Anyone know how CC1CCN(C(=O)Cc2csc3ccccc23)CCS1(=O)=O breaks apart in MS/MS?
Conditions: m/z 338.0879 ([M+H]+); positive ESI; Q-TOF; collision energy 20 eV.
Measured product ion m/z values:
147.0267[100] C9H7S+|164.0746[30] C6H14NO2S+|175.0219[7] C10H7OS+|310.0933[3] C15H20NO2S2+|338.0888[35] C16H20NO3S2+
Collision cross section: 175.4
